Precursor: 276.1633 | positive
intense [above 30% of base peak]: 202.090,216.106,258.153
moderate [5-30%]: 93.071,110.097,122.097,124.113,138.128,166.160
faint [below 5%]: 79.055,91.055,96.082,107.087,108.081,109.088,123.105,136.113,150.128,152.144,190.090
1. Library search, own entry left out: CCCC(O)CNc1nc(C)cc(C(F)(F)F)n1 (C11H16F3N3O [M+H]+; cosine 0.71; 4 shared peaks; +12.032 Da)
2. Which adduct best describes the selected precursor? [M+H]+
3. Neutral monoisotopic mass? 275.1555
4. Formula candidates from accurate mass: C11H19F2N5O (+0.9 ppm), C13H25NO3S (+1.8 ppm), C8H20F3N5O2 (-3.2 ppm), C14H18FN5 (+5.1 ppm); 7 CHNOPSFCl formulas within 10 ppm
5. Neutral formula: C13H25NO3S
6. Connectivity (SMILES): C1CN(CC(O)C(C)C)CC2(C1)CCS(=O)(=O)C2
7. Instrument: Bruker timsTOF Pro 2
8. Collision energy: 40 eV
9. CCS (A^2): 163.5
